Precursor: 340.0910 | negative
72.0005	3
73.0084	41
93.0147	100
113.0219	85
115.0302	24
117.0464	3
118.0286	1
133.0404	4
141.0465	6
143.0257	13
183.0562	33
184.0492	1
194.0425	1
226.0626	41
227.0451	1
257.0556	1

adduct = [M-H]-
candidate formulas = C12H19Cl2F2N5 (-0.8 ppm), C18H13F2N3O2 (+2.0 ppm), C15H17F2N3O2S (-7.9 ppm), C10H20F4NO5P (-9.5 ppm); 82 CHNOPSFCl formulas within 10 ppm
formula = C18H13F2N3O2
fragments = 226.0626 C12H8N3O2-; 113.0219 C6H3F2-; 93.0147 C6H2F-
groups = amide, benzene ring, pyrimidine, aryl fluoride
smiles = C(=O)(Nc1cccc(-c2nc(C)cc(=O)[nH]2)c1)c1ccc(F)c(F)c1
instrument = Bruker timsTOF Pro 2
collision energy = 60 eV
ccs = 181.4
